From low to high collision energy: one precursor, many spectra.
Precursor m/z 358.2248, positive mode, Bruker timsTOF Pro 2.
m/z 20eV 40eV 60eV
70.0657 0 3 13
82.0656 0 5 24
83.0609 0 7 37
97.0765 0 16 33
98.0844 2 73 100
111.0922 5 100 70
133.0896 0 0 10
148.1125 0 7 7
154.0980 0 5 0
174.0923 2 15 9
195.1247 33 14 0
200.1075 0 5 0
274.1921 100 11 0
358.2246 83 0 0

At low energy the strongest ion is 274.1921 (C16H24N3O+), but at high energy 98.0844 (C5H10N2+) outgrows it.
PRECURSOR_TYPE:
[M+H]+
Peak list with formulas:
274.1921 C16H24N3O+; 195.1247 C9H15N4O+; 174.0923 C11H12NO+; 111.0922 C6H11N2+; 98.0844 C5H10N2+; 97.0765 C5H9N2+; 83.0609 C4H7N2+; 82.0656 C5H8N+
Which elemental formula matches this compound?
C19H27N5O2
Annotation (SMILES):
Cc1noc(CN2CCN(CC(=O)Nc3ccccc3C(C)C)CC2)n1
